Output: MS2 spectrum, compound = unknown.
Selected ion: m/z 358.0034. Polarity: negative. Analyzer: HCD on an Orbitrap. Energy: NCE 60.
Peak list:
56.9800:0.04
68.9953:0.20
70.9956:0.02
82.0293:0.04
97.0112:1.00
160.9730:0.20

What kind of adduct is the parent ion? [M-H]-. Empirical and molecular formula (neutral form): C11H12F3NO5S2. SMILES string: Cc1csc(C(=O)O)c1S(=O)(=O)N1CCC(O)(C(F)(F)F)C1.
